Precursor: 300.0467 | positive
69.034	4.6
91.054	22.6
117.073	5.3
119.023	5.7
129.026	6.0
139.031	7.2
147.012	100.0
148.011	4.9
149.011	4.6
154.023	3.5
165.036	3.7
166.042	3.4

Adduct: [M+H]+
Formula: C13H14ClNO3S
Diagnostic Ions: 91.054 = benzyl/tropylium
Smiles: CS(=O)(=O)C1(C(=O)N2Cc3ccc(Cl)cc3C2)CC1
Instrument: Bruker timsTOF Pro 2
Collision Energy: 40 eV
Ccs: 165.8
